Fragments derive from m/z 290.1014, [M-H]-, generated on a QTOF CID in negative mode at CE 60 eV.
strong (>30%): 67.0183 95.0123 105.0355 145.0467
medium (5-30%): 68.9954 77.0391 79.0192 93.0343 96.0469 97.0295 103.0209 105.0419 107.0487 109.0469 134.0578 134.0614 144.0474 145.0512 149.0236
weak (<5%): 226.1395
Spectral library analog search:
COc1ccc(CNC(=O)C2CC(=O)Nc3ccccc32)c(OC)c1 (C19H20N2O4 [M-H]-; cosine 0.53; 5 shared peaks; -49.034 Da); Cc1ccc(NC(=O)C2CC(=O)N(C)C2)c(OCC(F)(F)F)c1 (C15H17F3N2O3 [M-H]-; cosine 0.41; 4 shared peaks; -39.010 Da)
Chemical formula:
C13H16F3NO3
Neutral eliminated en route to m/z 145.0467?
C6H8FNO2
Enter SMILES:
O=C(NCC1(O)CCCC(C(F)(F)F)C1)c1ccco1
